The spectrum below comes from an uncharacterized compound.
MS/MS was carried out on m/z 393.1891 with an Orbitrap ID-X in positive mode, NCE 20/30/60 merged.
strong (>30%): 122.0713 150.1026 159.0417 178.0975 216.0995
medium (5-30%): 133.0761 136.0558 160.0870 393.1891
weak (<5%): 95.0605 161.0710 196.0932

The [M+H]+ assignment implies a neutral mass of 393.1891 - 1.0073 = 392.1818 Da.
Of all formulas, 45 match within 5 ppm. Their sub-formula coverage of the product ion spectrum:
C18H20N10O -0.8 ppm, 98%
C20H23F3N4O -1.5 ppm, 100%
C17H24N6O5 +2.6 ppm, 98%
C15H21FN10O2 -3.8 ppm, 100%
Spectrum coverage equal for C20H23F3N4O and C15H21FN10O2. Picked C20H23F3N4O, -1.5 ppm, RDBE 10.
What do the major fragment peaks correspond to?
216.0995 C11H13F3N+, loss of C9H11N3O
178.0975 C9H12N3O+, loss of C11H12F3N
159.0417 C8H6F3+, loss of C12H18N4O
150.1026 C8H12N3+, loss of C12H12F3NO
122.0713 C6H8N3+, loss of C14H16F3NO
Structural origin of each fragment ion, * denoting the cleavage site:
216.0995 *N(Cc1ccccc1C(F)(F)F)C1CC1
178.0975 *C(=O)c1cnn2c1C(CN)CCC2
159.0417 *Cc1ccccc1C(F)(F)F
150.1026 *c1cnn2c1C(CN)CCC2
With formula C20H23F3N4O, the structure that explains the spectrum is NCC1CCCn2ncc(C(=O)N(Cc3ccccc3C(F)(F)F)C3CC3)c21.
